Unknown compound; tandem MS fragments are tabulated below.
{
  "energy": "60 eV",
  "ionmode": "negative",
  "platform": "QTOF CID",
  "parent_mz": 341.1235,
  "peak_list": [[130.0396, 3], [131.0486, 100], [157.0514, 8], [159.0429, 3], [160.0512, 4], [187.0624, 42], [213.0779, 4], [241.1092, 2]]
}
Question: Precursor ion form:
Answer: [M-H]-
Question: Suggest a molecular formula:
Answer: C15H17F3N4O2
Question: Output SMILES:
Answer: Cc1[nH]nc2ncc(C(=O)N3CC(C(F)(F)F)OC(C)(C)C3)cc12
Question: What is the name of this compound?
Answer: 2,2-dimethyl-4-{3-methyl-2H-pyrazolo[3,4-b]pyridine-5-carbonyl}-6-(trifluoromethyl)morpholine
